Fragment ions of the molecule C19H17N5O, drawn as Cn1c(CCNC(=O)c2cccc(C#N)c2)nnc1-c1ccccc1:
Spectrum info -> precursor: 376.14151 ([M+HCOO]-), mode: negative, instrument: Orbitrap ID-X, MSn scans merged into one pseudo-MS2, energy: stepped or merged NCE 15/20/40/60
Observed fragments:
strong (>30%): 330.13626 157.06444 41.99833
medium (5-30%): 189.05403 172.08806 145.04063 102.03491 44.99778
weak (<5%): 170.07228
